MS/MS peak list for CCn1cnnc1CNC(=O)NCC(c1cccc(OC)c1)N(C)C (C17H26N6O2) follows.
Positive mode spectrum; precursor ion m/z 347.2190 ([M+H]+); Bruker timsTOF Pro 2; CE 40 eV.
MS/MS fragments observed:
peak 153.077 100 <C6H9N4O+>
peak 110.072 75 <C5H8N3+>
peak 127.098 42 <C5H11N4+>
peak 98.072 36 <C4H8N3+>
peak 150.092 24 <C9H12NO+>
peak 176.071 23 <C10H10NO2+>
peak 158.061 15 <C10H8NO+>
peak 82.040 7 <C3H4N3+>
peak 178.122 6 <C11H16NO+>
peak 121.065 4 <C8H9O+>
peak 70.040 4 <C2H4N3+>
peak 161.047 4
peak 118.066 3 <C8H8N+>
peak 125.045 2 <C4H5N4O+>
